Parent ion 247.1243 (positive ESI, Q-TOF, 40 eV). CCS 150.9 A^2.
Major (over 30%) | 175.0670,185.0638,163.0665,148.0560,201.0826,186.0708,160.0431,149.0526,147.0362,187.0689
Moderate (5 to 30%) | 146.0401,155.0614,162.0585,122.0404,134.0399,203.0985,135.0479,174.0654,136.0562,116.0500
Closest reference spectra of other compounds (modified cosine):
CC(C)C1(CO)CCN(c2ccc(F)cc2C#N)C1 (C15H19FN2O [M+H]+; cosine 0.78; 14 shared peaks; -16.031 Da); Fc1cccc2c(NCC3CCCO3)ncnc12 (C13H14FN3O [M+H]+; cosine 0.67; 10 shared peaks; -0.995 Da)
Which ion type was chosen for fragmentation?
[M+H]+
Which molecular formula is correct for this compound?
C14H15FN2O
Annotate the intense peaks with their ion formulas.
185.0638 C12H8FN+, 175.0670 C10H8FN2+, 163.0665 C9H8FN2+
What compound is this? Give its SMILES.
c1ccc(F)c(C#N)c1N1CCOC2(CCC2)C1
Any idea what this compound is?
2-fluoro-6-{5-oxa-8-azaspiro[3.5]nonan-8-yl}benzonitrile
